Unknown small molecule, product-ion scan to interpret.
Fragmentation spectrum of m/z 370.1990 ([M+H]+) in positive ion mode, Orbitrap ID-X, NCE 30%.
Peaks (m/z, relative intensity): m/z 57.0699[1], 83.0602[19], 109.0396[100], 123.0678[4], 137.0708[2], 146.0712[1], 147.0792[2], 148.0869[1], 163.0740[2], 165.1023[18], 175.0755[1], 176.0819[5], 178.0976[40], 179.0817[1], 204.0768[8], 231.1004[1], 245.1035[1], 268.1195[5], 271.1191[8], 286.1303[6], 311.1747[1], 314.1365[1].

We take [M+H]+, so the intact neutral weighs 370.1990 - 1.0073 = 369.1917 Da.
Of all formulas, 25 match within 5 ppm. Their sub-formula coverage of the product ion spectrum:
C18H23N7O2 +1.1 ppm, 100%
C12H29Cl2N9 -1.6 ppm, 91%
C18H31N3OS2 +2.4 ppm, 95%
C15H27ClF3N5 +2.8 ppm, 97%
Fragment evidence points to C18H23N7O2; deviation +1.1 ppm, 11 rings plus double bonds.
Candidate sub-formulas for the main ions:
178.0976 C9H12N3O+, loss of C9H12N4O
165.1023 C9H13N2O+, loss of C9H11N5O
123.0678 C7H9NO+, loss of C11H15N6O
109.0396 C5H5N2O+, loss of C13H19N5O
83.0602 C4H7N2+, loss of C14H17N5O2
Output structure COc1ccc(NC(=O)c2cnn(C(C)(C)C)c2C)cc1-n1nnnc1C, formula C18H23N7O2.
